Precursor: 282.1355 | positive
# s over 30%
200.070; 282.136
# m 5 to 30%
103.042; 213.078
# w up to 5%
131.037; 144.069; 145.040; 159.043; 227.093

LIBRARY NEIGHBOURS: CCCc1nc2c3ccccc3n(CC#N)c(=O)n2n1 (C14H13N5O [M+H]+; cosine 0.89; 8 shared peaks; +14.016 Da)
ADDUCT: [M+H]+
FORMULA: C15H15N5O
SMILES: CCCCc1nc2c3ccccc3n(CC#N)c(=O)n2n1
INSTRUMENT: Bruker timsTOF Pro 2
COLLISION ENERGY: stepped 20/40/60 eV
CCS: 169.6
